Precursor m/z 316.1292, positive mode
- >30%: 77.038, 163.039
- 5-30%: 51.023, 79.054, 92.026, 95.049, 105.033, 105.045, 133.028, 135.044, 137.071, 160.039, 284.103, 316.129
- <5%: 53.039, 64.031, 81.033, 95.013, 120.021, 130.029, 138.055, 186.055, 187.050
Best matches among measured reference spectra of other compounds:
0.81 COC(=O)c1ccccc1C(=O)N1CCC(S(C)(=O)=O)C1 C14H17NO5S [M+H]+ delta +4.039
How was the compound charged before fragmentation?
[M+H]+
Monoisotopic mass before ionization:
315.1219
So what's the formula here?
C16H17N3O4
Can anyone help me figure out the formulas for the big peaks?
284.103 C15H14N3O3+; 163.039 C9H7O3+; 135.044 C8H7O2+; 133.028 C8H5O2+; 95.049 C6H7O+; 92.026 C6H4O+; 77.038 C6H5+; 51.023 C4H3+
Which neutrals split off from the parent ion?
CH4O (methanol) to 284.103
Which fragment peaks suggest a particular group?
105.033 = benzoyl, 77.038 = phenyl
Please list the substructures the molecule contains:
ester; amide; methoxy; benzene ring; pyrrolidine
Resolved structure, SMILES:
COC(=O)c1ccccc1C(=O)N1CCCC1c1nc(C)no1
MS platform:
Orbitrap ID-X, MSn scans merged into one pseudo-MS2
Collision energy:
stepped or merged NCE 15/20/40/60
